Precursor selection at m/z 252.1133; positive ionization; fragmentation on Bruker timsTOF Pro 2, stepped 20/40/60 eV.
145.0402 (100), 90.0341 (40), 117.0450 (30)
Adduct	[M+H]+
Formula	C15H13N3O
Fragments	145.0402 C8H5N2O+, 117.0450 C7H5N2+, 90.0341 C6H4N+
Smiles	CN(C(=O)c1cccc2cn[nH]c12)c1ccccc1
